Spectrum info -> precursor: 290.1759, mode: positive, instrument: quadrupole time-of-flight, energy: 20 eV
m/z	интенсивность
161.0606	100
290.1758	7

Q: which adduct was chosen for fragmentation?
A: [M+H]+
Q: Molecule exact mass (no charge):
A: 289.1678
Q: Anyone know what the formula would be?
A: C17H23NO3
Q: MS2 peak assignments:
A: 161.0606 C10H9O2+
Q: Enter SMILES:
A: COc1ccc2oc(CN3CCCC(CCO)C3)cc2c1
